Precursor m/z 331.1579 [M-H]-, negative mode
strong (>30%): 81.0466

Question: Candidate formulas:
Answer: C17H21FN4O2 (+1.0 ppm), C11H27Cl2FN6 (-2.0 ppm), C14H27F3O3S (+5.6 ppm), C9H22F2N6O5 (+9.6 ppm); 41 CHNOPSFCl formulas within 10 ppm
Question: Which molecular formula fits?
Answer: C17H21FN4O2
Question: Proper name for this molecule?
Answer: N-{1-[5-fluoro-2-(morpholin-4-yl)phenyl]ethyl}-5-methyl-1H-pyrazole-4-carboxamide
Question: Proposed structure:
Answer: Cc1[nH]ncc1C(=O)NC(C)c1cc(F)ccc1N1CCOCC1
Question: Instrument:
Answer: Bruker timsTOF Pro 2
Question: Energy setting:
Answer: 60 eV
Question: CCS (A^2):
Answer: 183.7
